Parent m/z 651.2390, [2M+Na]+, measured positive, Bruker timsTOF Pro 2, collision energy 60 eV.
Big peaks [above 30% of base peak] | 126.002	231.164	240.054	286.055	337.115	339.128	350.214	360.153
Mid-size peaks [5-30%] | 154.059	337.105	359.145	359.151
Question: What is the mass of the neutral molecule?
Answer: 314.1242
Question: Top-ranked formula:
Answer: C15H17F3N2O2
